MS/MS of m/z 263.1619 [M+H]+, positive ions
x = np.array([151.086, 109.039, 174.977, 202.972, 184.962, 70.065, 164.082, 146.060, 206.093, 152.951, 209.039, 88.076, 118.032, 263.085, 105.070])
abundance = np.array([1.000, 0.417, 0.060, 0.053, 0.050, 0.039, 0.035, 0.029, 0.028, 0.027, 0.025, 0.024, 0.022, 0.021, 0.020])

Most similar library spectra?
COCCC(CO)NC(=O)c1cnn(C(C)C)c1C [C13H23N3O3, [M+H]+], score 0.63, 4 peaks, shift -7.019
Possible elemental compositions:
C12H18N6O (+1.6 ppm), C9H19FN6O2 (-2.8 ppm), C12H26N2S2 (+3.4 ppm), C10H23N4O2P (-4.7 ppm); 5 CHNOPSFCl formulas within 5 ppm
Give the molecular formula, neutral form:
C12H18N6O
Assign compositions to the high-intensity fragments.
164.082 C8H10N3O+; 151.086 C8H11N2O+; 109.039 C5H5N2O+
Structure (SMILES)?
Cc1c(C(=O)N(C)Cc2ncn[nH]2)cnn1C(C)C
Instrument:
Orbitrap ID-X
Which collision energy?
NCE 30%
